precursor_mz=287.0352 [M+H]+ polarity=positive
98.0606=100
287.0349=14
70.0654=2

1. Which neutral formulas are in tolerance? C12H12Cl2N2O2 (+1.2 ppm), C9H13Cl2FN2O3 (-2.8 ppm), C10H17Cl2O3P (-4.6 ppm), C13H12F2OS2 (-6.4 ppm), C13H4F2N4O2 (-8.1 ppm); 56 CHNOPSFCl formulas within 10 ppm
2. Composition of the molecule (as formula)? C12H12Cl2N2O2
3. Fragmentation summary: 98.0606 C5H8NO+
4. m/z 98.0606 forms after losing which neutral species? C7H5Cl2NO
5. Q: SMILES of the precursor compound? O=C1CCCC(C(=O)Nc2cc(Cl)cc(Cl)c2)N1
6. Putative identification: (2R)-N-(3,5-dichlorophenyl)-6-oxopiperidine-2-carboxamide
7. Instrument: Bruker timsTOF Pro 2
8. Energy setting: 20 eV
9. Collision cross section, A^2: 172.1
